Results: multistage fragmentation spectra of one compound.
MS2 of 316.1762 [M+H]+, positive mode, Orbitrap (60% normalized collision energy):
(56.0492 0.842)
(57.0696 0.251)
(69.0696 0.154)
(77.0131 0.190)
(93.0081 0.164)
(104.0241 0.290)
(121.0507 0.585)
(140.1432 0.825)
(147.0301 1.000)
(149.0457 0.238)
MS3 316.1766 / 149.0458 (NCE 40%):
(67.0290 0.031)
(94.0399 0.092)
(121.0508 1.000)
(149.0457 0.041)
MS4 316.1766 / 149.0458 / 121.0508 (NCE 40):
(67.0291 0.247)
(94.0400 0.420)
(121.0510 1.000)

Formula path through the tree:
C16H22N5O2+, minus C10H17NO gives C6H5N4O+, minus CO gives C5H5N4+
Elemental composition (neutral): C16H21N5O2. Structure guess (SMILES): CC(C)(C)C1CCN(C(=O)c2nc3cncnc3[nH]c2=O)CC1.
